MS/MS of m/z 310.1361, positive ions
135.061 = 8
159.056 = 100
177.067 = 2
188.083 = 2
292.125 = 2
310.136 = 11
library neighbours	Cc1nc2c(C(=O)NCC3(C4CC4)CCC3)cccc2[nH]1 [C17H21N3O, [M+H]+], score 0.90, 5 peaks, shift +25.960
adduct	[M+H]+
neutral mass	309.1277
formula	C18H16FN3O
fragments	159.056 C9H7N2O+, 135.061 C9H8F+
groups	amide, benzene ring, imidazole, aryl fluoride
smiles	Cc1nc2c(C(=O)NC3CC3c3ccc(F)cc3)cccc2[nH]1
instrument	Bruker timsTOF Pro 2
collision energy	20 eV
